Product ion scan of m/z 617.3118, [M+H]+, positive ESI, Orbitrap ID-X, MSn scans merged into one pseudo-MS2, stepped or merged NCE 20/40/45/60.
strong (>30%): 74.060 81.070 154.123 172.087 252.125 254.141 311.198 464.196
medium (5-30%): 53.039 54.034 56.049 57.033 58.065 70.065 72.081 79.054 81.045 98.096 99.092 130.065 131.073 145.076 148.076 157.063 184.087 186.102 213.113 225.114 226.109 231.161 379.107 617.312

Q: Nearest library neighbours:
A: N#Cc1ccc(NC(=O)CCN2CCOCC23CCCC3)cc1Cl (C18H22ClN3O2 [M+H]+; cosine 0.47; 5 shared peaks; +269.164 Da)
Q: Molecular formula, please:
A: C33H41ClN8O2
Q: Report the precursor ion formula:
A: C33H42ClN8O2+
Q: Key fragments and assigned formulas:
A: 464.196 C24H27ClN7O+, 254.141 C14H16N5+, 252.125 C14H14N5+, 154.123 C9H16NO+, 81.070 C6H9+
Q: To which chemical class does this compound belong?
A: Organoheterocyclic compounds > Diazinanes > Piperazines
Q: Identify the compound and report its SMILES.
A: N(C(=O)CC)C1CCC(N2C(=O)N(c3ccccc3Cl)Cc3cnc(Nc4ccc(N5CCN(C)CC5)c(C)c4)nc32)CC1
